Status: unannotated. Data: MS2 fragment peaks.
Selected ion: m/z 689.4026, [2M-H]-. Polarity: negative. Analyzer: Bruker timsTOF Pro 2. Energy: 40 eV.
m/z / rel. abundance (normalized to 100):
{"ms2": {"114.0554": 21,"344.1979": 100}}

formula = C19H27N3O3
name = (2R)-1-{3-[4-(3-methylphenyl)piperazin-1-yl]propanoyl}pyrrolidine-2-carboxylic acid
smiles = Cc1cccc(N2CCN(CCC(=O)N3CCCC3C(=O)O)CC2)c1
